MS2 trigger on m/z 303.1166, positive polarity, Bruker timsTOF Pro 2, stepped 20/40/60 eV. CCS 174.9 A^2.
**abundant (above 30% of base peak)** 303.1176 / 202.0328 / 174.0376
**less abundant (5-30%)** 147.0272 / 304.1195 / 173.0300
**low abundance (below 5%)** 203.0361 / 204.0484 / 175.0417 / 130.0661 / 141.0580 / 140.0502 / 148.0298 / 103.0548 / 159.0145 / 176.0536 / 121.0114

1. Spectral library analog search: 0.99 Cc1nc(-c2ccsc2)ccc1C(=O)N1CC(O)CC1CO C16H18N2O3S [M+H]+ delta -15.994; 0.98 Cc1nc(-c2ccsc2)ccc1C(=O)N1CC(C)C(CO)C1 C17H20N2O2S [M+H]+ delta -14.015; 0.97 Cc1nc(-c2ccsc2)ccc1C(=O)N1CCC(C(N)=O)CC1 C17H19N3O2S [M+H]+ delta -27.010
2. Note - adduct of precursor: [M+H]+
3. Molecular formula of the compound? C16H18N2O2S
4. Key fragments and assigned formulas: 202.0328 C11H8NOS+; 174.0376 C10H8NS+; 173.0300 C10H7NS+
5. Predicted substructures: amide, alcohol, pyridine, pyrrolidine, thiophene
6. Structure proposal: c1cscc1-c1ccc(C(=O)N2CCC(C)(O)C2)c(C)n1
7. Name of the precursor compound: 3-methyl-1-[2-methyl-6-(thiophen-3-yl)pyridine-3-carbonyl]pyrrolidin-3-ol
